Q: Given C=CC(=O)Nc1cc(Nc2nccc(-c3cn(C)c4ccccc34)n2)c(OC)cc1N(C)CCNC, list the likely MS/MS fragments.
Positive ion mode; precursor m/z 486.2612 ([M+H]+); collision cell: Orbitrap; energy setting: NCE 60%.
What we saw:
above 30% of base peak | 58.065 / 112.075 / 205.097 / 225.114 / 343.167
5-30% | 135.055 / 151.086 / 183.092 / 326.140 / 341.151 / 358.166 / 359.162 / 365.152 / 379.168 / 385.177 / 397.178
